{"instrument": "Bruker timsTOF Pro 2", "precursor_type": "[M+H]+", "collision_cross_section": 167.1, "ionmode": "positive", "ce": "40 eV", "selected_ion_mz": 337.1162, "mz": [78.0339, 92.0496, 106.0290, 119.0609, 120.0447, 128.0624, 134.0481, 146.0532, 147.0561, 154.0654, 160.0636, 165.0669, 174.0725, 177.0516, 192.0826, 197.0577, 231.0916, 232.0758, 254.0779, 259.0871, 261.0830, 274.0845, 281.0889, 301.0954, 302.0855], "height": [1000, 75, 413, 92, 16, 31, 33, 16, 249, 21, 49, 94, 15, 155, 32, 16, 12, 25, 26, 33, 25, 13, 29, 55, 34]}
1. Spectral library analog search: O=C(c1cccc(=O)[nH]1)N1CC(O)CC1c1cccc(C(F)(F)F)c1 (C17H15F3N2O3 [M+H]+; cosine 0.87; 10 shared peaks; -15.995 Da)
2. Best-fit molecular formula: C17H15F3N2O2
3. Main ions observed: 177.0516 C11H7F2+; 165.0669 C8H9N2O2+; 119.0609 C7H7N2+; 106.0290 C6H4NO+; 78.0339 C5H4N+
4. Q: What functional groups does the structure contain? amide, alcohol, benzene ring, pyridine, pyrrolidine, trifluoromethyl
5. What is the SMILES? O=C(c1ccccn1)N1CC(O)CC1c1ccccc1C(F)(F)F
